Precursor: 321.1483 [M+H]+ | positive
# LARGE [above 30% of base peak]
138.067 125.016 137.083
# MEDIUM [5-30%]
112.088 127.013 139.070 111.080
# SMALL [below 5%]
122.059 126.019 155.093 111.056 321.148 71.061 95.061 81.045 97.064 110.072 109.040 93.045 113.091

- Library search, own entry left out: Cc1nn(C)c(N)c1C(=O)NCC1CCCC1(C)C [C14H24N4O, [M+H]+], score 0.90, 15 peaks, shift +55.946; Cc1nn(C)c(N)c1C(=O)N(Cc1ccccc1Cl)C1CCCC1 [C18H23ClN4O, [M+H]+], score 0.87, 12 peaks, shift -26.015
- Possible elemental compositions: C16H21ClN4O (+2.0 ppm), C16H20F4O2 (+3.4 ppm), C11H18F6N4 (-7.9 ppm); 44 CHNOPSFCl formulas within 10 ppm
- From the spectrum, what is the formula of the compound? C16H21ClN4O
- What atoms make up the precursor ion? C16H22ClN4O+
- Peak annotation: 155.093 C6H11N4O+, 138.067 C6H8N3O+, 125.016 C7H6Cl+, 112.088 C5H10N3+
- Structural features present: amide; benzene ring; pyrazole; aryl chloride
- Proposed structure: CCC(Cc1ccc(Cl)cc1)NC(=O)c1c(C)nn(C)c1N
- Instrument: Bruker timsTOF Pro 2
- Energy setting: 40 eV
- Collision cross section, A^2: 176.1
